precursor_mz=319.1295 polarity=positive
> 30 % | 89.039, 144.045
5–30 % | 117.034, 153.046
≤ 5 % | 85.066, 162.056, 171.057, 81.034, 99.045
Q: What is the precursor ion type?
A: [M+H]+
Q: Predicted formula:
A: C16H18N2O5
Q: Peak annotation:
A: 171.057 C10H7N2O+; 144.045 C9H6NO+; 85.066 C5H9O+; 81.034 C5H5O+
Q: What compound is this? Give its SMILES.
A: COCC(C)(CC(=O)O)NC(=O)c1cc2ccccc2c(=O)[nH]1
Q: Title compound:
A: 4-methoxy-3-methyl-3-[(1-oxo-1,2-dihydroisoquinolin-3-yl)formamido]butanoic acid
Q: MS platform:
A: Bruker timsTOF Pro 2
Q: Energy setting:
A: 60 eV
